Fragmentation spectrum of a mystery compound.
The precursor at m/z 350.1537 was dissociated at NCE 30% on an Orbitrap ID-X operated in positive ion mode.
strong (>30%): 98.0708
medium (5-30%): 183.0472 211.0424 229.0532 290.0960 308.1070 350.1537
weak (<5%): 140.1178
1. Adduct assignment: [M+H]+
2. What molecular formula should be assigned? C17H23N3O3S
3. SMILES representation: Cc1cc(NC(=O)CCCS(=O)(=O)c2ccccc2)n(C(C)C)n1
